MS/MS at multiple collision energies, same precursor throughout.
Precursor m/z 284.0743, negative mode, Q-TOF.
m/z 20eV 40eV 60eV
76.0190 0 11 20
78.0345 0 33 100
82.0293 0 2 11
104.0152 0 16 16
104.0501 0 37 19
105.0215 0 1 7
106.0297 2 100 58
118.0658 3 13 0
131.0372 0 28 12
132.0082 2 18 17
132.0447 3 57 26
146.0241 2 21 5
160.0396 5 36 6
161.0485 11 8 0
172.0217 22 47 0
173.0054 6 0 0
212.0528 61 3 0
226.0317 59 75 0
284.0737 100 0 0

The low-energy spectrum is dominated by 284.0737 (C13H12F2NO4-), the high-energy spectrum by 78.0345 (C5H4N-).
adduct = [M-H]-
fragments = 226.0317 C10H6F2NO3-, 212.0528 C10H8F2NO2-, 172.0217 C7H4F2NO2-, 161.0485 C9H7NO2-, 160.0396 C9H6NO2-, 146.0241 C8H4NO2-, 132.0447 C8H6NO-, 132.0082 C7H2NO2-
formula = C13H13F2NO4
smiles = C=CCOC(C)C(=O)Nc1ccc2c(c1)OC(F)(F)O2
name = N-(2,2-difluoro-1,3-dioxaindan-5-yl)-2-(prop-2-en-1-yloxy)propanamide
